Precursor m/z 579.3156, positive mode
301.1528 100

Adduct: [2M+Na]+
Neutral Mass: 278.1630
Formula: C15H22N2O3
Instrument: Bruker timsTOF Pro 2
Collision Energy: 20 eV
Ccs: 232.5
